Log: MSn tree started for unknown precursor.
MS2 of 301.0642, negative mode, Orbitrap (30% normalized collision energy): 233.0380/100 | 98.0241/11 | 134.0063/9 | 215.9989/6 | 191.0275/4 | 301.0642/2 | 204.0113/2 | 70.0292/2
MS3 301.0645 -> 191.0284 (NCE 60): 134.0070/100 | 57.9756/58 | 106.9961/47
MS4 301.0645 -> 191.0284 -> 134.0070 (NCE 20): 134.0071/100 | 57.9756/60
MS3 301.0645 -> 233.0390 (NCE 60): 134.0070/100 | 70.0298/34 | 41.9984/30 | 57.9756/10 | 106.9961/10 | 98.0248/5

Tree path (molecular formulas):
C15H13N2O3S- -(C6H6O2)-> C9H7N2OS- -(C2H3NO)-> C7H4NS-
C15H13N2O3S- -(C4H4O)-> C11H9N2O2S-
Adduct	[M-H]-
Formula	C15H14N2O3S
Smiles	CC(O)(CNC(=O)c1ccc2ncsc2c1)c1ccco1
